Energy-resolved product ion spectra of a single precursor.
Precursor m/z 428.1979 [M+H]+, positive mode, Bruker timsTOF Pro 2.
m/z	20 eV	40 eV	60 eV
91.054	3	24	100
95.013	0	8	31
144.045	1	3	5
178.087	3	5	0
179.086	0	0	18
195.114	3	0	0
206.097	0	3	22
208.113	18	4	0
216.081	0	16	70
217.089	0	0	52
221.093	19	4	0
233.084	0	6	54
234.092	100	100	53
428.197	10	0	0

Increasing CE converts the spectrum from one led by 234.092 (C16H12NO+) to one led by 91.054 (C7H7+).
Fragments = 234.092 C16H12NO+, 233.084 C16H11NO+, 221.093 C11H13N2O3+, 217.089 C16H11N+, 216.081 C16H10N+, 208.113 C15H14N+, 206.097 C15H12N+, 95.013 C5H3O2+
Formula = C26H25N3O3
Smiles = O=C(NC1CCN(C(=O)c2ccco2)CC1)c1cc2ccccc2n1Cc1ccccc1
